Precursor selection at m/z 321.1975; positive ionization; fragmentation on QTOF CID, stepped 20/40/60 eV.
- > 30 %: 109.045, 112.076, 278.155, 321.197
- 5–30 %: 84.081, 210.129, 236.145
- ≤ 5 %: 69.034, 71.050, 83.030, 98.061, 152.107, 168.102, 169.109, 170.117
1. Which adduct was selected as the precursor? [M+H]+
2. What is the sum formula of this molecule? C18H25FN2O2
3. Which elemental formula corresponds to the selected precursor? C18H26FN2O2+
4. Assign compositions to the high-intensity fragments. 278.155 C16H21FNO2+, 236.145 C14H19FNO+, 210.129 C12H17FNO+, 112.076 C6H10NO+, 109.045 C7H6F+, 98.061 C5H8NO+, 84.081 C5H10N+, 69.034 C4H5O+
5. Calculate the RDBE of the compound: 7
6. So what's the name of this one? 4-[(4-fluorophenyl)methoxy]-1-(2-methylpyrrolidine-3-carbonyl)piperidine
7. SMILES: CC1NCCC1C(=O)N1CCC(OCc2ccc(F)cc2)CC1
